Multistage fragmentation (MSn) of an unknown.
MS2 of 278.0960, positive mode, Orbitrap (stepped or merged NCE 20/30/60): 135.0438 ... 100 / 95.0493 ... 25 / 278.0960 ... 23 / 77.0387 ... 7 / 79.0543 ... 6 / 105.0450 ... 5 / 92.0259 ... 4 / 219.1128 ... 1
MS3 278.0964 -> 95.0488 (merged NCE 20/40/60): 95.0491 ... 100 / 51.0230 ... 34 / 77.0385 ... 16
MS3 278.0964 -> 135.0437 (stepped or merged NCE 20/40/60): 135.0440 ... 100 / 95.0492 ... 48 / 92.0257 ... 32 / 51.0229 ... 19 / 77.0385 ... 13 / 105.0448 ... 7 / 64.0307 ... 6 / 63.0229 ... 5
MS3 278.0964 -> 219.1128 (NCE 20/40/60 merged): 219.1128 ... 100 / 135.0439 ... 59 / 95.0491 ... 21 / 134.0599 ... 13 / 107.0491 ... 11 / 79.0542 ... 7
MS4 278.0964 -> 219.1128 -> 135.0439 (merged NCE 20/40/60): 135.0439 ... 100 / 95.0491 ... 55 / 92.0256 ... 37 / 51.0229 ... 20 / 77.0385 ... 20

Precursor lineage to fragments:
C13H16N3O2S+ -(C7H9N3OS)-> C6H7O+
C13H16N3O2S+ -(C5H9N3S)-> C8H7O2+
C13H16N3O2S+ -(CHNS)-> C12H15N2O2+ -(C4H8N2)-> C8H7O2+
Q: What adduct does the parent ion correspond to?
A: [M+H]+
Q: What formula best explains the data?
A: C13H15N3O2S
Q: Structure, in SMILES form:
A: C(CC)c1nnc(NC(=O)c2ccccc2OC)s1
